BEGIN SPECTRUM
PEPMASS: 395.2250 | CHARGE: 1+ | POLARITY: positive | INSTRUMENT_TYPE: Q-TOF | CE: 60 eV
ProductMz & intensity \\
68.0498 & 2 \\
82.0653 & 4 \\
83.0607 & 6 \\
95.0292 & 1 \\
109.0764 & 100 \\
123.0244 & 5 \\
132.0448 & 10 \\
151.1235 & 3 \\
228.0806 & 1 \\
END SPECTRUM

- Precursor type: [M+H]+
- MONOISOTOPIC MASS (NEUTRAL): 394.2169
- Which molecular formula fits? C23H27FN4O
- Which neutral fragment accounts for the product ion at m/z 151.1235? C14H13FN2O
- Connectivity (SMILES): CC(C)n1ncc(C(C)NCc2cccc(NC(=O)c3ccc(F)cc3)c2)c1C
- Give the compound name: 4-fluoro-N-{3-[({1-[5-methyl-1-(propan-2-yl)-1H-pyrazol-4-yl]ethyl}amino)methyl]phenyl}benzamide
